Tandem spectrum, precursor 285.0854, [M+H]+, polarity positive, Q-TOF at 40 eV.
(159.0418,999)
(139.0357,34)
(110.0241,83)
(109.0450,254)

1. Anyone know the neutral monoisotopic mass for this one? 284.0773
2. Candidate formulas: C14H15F2O2P (+1.2 ppm), C10H13ClN6O2 (-2.6 ppm), C13H11F3N2O2 (+3.0 ppm); 40 CHNOPSFCl formulas within 10 ppm
3. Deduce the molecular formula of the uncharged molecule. C13H11F3N2O2
4. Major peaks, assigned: 159.0418 C8H6F3+; 110.0241 C5H4NO2+; 109.0450 C7H6F+
5. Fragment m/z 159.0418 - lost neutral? C5H6N2O2
6. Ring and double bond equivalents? 8
7. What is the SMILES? Cc1nc(C(=O)NCc2ccc(C(F)(F)F)cc2)co1
